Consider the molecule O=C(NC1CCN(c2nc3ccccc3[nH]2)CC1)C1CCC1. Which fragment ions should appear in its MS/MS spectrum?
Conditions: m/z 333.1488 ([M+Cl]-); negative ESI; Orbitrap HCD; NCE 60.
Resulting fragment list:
| m/z | rel. int. | ion |
|---|---|---|
| 41.998 | 24 | CNO- |
| 70.029 | 46 | C3H4NO- |
| 98.061 | 58 | C5H8NO- |
| 132.056 | 94 | C7H6N3- |
| 144.056 | 40 | C8H6N3- |
| 198.103 | 36 | C12H12N3- |
| 215.129 | 43 | C12H15N4- |
| 269.140 | 100 | C15H17N4O- |
| 297.172 | 39 | C17H21N4O- |
